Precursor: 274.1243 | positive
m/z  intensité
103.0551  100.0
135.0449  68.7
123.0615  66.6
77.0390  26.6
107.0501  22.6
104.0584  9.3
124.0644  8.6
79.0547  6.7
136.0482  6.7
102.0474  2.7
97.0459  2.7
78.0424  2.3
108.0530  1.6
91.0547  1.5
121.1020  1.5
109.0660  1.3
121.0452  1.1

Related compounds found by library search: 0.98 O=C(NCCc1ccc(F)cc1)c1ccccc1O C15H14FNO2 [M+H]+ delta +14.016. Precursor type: [M+H]+. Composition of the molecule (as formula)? C16H16FNO2. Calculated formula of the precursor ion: C16H17FNO2+. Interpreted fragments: 135.0449 C8H7O2+; 123.0615 C8H8F+; 79.0547 C6H7+; 77.0390 C6H5+. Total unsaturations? 9. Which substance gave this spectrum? N-[2-(4-fluorophenyl)ethyl]-2-hydroxy-5-methylbenzamide. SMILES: c1cc(O)c(C(=O)NCCc2ccc(F)cc2)cc1C. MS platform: Bruker timsTOF Pro 2. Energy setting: 40 eV. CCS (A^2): 160.7.
